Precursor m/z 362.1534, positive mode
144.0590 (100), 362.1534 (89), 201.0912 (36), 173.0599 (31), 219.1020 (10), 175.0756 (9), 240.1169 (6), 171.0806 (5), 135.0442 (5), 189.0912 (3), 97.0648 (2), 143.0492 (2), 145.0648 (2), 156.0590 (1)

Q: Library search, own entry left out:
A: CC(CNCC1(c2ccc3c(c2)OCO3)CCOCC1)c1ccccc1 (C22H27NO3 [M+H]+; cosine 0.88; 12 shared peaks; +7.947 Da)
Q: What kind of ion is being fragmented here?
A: [M+H]+
Q: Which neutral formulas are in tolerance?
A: C18H23N3O3S (+0.3 ppm), C16H17F2N7O (-0.4 ppm), C13H18F3N7O2 (-3.6 ppm), C12H26Cl2FN5O2 (+3.8 ppm); 40 CHNOPSFCl formulas within 5 ppm
Q: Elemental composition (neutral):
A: C18H23N3O3S
Q: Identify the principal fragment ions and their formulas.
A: 219.1020 C13H15O3+; 201.0912 C13H13O2+; 175.0756 C11H11O2+; 173.0599 C11H9O2+; 144.0590 C5H10N3S+
Q: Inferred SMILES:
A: CCCc1nsc(NCC2(c3ccc4c(c3)OCO4)CCOCC2)n1
Q: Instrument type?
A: Orbitrap ID-X
Q: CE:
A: NCE 20%
